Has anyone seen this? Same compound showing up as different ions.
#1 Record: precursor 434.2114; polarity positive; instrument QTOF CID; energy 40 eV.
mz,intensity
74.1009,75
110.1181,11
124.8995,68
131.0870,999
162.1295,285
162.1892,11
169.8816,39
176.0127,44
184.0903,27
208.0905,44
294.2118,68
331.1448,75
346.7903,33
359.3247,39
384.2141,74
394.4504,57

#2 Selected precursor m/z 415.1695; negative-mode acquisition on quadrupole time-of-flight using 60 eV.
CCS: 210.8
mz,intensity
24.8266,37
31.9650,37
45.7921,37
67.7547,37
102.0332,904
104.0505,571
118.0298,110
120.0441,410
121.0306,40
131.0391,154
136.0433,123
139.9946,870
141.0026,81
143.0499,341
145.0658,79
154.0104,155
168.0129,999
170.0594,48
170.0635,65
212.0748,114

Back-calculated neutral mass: 416.1776 from 434.2114 as [M+NH4]+; 416.1768 from 415.1695 as [M-H]-.
{"formula": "C22H28N2O4S", "fragments": "from the [M-H]- precursor, 168.0129 C7H6NO2S-; 154.0104 C7H6O2S-; 139.9946 C6H4O2S-; 104.0505 C7H6N-; 102.0332 C7H4N-", "smiles": "CCN(CC)S(=O)(=O)c1ccc(CNC(=O)C2(O)CCc3ccccc3C2)cc1"}
